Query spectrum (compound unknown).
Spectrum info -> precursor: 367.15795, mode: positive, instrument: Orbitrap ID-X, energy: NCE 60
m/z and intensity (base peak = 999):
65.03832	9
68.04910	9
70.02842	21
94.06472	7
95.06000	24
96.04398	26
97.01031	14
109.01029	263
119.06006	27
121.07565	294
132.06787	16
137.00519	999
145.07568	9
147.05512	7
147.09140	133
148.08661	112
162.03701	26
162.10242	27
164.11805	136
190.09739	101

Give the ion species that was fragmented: [M+H]+. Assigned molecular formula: C20H22N4OS. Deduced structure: O=C(CC(c1cccs1)n1cccc1)N1CCN(c2ccccn2)CC1.
